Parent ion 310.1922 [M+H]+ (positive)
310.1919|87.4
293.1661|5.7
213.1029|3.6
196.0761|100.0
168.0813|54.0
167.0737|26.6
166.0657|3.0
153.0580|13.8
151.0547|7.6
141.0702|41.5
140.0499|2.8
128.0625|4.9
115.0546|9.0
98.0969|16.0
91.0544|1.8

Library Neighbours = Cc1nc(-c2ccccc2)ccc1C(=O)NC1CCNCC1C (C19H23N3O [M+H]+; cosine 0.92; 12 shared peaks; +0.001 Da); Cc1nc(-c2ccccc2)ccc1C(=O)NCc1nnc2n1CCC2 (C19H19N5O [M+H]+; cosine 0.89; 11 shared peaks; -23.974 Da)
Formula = C19H23N3O
Rdbe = 10
Groups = amide, secondary amine, benzene ring, pyridine, piperidine
Smiles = Cc1nc(-c2ccccc2)ccc1C(=O)NC1CNCCC1C
Name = 2-methyl-N-(4-methylpiperidin-3-yl)-6-phenylpyridine-3-carboxamide
Instrument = Bruker timsTOF Pro 2
Collision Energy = 20/40/60 eV combined
Ccs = 184.6
